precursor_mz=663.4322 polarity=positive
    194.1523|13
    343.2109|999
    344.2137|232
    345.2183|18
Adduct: [2M+Na]+
Formula: C17H28N4O2
Fragments: 343.2109 C17H28N4NaO2+
Groups: methoxy, urea, pyrimidine
Name: 3-(2,2-diethyl-3-methoxycyclobutyl)-3-methyl-1-[(2-methylpyrimidin-4-yl)methyl]urea
Smiles: CCC1(CC)C(OC)CC1N(C)C(=O)NCc1ccnc(C)n1
Instrument: Bruker timsTOF Pro 2
Collision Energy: 20/40/60 eV combined
Ccs: 257.8
